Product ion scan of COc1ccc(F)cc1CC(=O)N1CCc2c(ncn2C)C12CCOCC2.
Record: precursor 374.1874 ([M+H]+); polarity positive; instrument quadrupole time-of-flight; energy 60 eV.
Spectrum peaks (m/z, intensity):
(109.0455,0.737)
(133.0767,0.945)
(139.0559,0.514)
(145.0771,0.373)
(146.0848,0.755)
(147.0925,1.000)
(161.1081,0.904)
(204.1139,0.571)
Ion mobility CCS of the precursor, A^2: 186.1
